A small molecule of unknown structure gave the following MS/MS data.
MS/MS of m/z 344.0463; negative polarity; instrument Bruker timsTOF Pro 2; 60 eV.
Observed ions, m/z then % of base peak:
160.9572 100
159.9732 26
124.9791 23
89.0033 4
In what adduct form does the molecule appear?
[M-H]-
Neutral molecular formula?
C15H17Cl2NO4
Structure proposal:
O=C(COc1cc(Cl)ccc1Cl)NC1CCC(C(=O)O)CC1
